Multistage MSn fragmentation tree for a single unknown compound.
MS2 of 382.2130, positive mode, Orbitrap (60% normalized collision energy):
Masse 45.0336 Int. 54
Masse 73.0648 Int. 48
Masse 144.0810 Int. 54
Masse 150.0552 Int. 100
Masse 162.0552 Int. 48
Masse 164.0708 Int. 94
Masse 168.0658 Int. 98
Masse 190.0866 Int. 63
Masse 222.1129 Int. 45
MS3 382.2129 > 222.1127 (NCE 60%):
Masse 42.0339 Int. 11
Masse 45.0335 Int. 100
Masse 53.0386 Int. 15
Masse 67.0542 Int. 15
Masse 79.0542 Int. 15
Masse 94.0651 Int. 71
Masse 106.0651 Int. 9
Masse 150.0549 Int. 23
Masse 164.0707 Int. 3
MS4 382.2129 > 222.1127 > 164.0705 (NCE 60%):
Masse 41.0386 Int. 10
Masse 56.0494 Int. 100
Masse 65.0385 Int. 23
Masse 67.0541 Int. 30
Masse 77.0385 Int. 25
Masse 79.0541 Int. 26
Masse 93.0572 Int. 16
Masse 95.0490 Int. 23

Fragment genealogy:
C22H28N3O3+ -(C10H12N2)-> C12H16NO3+ -(C3H6O)-> C9H10NO2+
Which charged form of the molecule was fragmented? [M+H]+. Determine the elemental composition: C22H27N3O3. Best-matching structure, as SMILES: COCCCn1c(C)cc(C)c(C(=O)NCCc2c[nH]c3ccccc23)c1=O.
